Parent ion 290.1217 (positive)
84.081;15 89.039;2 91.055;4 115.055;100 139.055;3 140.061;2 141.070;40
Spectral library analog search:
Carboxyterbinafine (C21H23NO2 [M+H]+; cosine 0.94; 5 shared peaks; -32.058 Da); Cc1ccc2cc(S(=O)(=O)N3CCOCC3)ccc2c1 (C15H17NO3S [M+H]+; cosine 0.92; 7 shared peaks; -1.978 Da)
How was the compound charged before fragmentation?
[M+H]+
Formulas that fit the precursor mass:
C16H19NO2S (+2.7 ppm), C11H20ClN5S (+5.6 ppm), C9H16FN7OS (+8.0 ppm), C13H23NO2S2 (-9.0 ppm), C11H17F2N5S (-9.9 ppm); 28 CHNOPSFCl formulas within 10 ppm
Determine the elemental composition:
C16H19NO2S
Annotate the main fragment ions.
141.070 C11H9+, 139.055 C11H7+, 84.081 C5H10N+
rdbe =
8
Groups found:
sulfonamide, benzene ring, piperidine
2D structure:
Cc1ccc2cc(S(=O)(=O)N3CCCCC3)ccc2c1
Name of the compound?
1-[(6-methylnaphthalen-2-yl)sulfonyl]piperidine
MS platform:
Bruker timsTOF Pro 2
Energy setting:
60 eV
Collision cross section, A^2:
165.8
